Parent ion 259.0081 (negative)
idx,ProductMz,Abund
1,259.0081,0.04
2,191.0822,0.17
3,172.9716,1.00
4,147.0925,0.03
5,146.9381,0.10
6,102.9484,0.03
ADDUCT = [M-H]-
FORMULA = C9H13BrN2O2
SMILES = Cc1nn(C(C)CC(=O)O)c(C)c1Br
INSTRUMENT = Orbitrap ID-X
COLLISION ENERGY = NCE 20
